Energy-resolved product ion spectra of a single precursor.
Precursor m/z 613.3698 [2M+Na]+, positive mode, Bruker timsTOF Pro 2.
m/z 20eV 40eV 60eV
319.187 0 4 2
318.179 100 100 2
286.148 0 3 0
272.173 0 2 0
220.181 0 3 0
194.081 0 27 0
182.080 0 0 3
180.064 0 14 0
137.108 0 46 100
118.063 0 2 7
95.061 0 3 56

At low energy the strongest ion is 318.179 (C15H25N3NaO3+), but at high energy 137.108 (C8H13N2+) outgrows it.
formula	C15H25N3O3
smiles	COCC1(C(=O)O)CCCN1Cc1cn(C(C)C)nc1C
name	2-(methoxymethyl)-1-{[3-methyl-1-(propan-2-yl)-1H-pyrazol-4-yl]methyl}pyrrolidine-2-carboxylic acid
